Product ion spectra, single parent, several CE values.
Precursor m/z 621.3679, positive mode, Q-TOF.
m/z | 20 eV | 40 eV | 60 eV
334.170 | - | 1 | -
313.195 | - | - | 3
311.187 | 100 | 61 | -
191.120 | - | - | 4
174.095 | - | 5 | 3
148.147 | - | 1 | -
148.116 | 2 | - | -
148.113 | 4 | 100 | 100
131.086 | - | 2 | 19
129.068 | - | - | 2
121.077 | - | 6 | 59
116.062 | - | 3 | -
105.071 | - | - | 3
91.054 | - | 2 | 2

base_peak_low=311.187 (C18H23N4O+); base_peak_high=148.113 (C10H14N+)
adduct: [2M+H]+
formula: C18H22N4O
name: 1-methyl-N-(4,5,6,7-tetrahydro-1H-indazol-6-yl)-1,2,3,4-tetrahydroisoquinoline-2-carboxamide
smiles: CC1c2ccccc2CCN1C(=O)NC1CCc2cn[nH]c2C1
